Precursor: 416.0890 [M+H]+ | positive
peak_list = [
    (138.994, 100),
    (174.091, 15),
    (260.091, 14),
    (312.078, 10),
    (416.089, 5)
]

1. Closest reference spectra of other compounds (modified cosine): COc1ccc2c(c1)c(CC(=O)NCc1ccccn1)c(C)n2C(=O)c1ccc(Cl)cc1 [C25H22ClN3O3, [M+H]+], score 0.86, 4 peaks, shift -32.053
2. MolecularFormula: C21H18ClNO6
3. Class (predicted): Organoheterocyclic compounds > Indoles and derivatives > Benzoylindoles
4. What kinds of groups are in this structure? carboxylic acid, ester, methoxy, benzene ring, indole, aryl chloride
5. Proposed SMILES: c1(CC(=O)OCC(=O)O)c(C)n(C(=O)c2ccc(Cl)cc2)c2ccc(OC)cc12
6. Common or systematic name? acemetacin
7. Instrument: Orbitrap ID-X
8. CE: NCE 15%
